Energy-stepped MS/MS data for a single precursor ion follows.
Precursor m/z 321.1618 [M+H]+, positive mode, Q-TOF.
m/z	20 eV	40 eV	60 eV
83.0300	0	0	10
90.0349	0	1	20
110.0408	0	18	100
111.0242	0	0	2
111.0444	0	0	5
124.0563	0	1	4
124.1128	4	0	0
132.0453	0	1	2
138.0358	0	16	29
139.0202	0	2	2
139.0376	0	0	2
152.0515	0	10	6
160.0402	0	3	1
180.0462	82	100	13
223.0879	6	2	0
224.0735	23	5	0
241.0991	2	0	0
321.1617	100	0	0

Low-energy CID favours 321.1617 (C17H22FN2O3+), whereas high-energy CID favours 110.0408 (C6H5FN+).
fragments	224.0735 C11H11FNO3+, 180.0462 C9H7FNO2+, 152.0515 C8H7FNO+, 138.0358 C7H5FNO+, 110.0408 C6H5FN+
formula	C17H21FN2O3
smiles	CC(=O)Nc1cc(C(=O)N2CCOC3CCCCC32)ccc1F
